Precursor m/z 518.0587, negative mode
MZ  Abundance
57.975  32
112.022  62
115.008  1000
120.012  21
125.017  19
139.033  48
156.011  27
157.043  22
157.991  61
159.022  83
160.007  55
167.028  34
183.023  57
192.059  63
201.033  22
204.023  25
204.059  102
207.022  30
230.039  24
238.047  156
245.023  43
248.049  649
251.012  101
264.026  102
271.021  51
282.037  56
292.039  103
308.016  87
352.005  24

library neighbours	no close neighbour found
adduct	[M-H]-
formula	C16H21N7O7S3
class	Organoheterocyclic compounds > Lactams > Beta lactams
groups	carboxylic acid; amide; lactam; methoxy; primary amine; thioether
smiles	COC1(NC(=O)CSCC(N)C(=O)O)C(=O)N2C(C(=O)O)=C(CSc3nnnn3C)CSC21
name	Cefminox
instrument	Orbitrap ID-X
collision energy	NCE 20
